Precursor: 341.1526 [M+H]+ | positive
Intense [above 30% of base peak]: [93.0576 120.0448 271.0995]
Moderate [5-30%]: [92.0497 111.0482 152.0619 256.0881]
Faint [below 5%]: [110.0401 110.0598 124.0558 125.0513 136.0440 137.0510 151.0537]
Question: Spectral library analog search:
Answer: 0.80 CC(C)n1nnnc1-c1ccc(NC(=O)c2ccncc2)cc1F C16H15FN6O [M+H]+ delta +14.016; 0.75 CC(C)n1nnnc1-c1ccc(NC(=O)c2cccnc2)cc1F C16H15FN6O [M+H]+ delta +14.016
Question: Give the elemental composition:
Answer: C17H17FN6O
Question: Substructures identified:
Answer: amide, benzene ring, pyridine, aryl fluoride
Question: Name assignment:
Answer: N-{3-fluoro-4-[1-(propan-2-yl)-1H-1,2,3,4-tetrazol-5-yl]phenyl}-2-(pyridin-3-yl)acetamide
Question: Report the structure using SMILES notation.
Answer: CC(C)n1nnnc1-c1ccc(NC(=O)Cc2cccnc2)cc1F
Question: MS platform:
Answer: Bruker timsTOF Pro 2
Question: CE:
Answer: 40 eV
Question: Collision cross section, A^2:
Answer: 173.5
